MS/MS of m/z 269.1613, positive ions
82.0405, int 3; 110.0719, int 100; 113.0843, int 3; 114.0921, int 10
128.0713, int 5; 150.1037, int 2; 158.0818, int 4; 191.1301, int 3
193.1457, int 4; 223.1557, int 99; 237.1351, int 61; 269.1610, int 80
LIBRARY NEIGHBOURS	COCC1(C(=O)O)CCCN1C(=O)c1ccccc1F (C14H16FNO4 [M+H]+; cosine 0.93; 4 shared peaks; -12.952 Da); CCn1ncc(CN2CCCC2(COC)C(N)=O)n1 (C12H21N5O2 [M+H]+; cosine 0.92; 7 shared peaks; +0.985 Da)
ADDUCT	[M+H]+
NEUTRAL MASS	268.1535
CANDIDATE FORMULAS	C12H20N4O3 (+1.8 ppm), C9H21FN4O4 (-2.5 ppm), C10H25N2O4P (-4.4 ppm), C10H17FN8 (-7.4 ppm); 10 CHNOPSFCl formulas within 10 ppm
FORMULA	C12H20N4O3
FRAGMENTS	237.1351 C11H17N4O2+; 223.1557 C11H19N4O+; 128.0713 C6H10NO2+; 114.0921 C6H12NO+; 110.0719 C5H8N3+
NEUTRAL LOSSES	CH4O (methanol) to 237.1351; CH2O2 (formic acid (or H2O + CO)) to 223.1557
GROUPS	carboxylic acid; methoxy; tertiary amine; pyrrolidine
SMILES	O=C(O)C1(COC)CCCN1Cc1cnn(CC)n1
NAME	1-[(2-ethyl-2H-1,2,3-triazol-4-yl)methyl]-2-(methoxymethyl)pyrrolidine-2-carboxylic acid
INSTRUMENT	Bruker timsTOF Pro 2
COLLISION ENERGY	20 eV
CCS	159.5
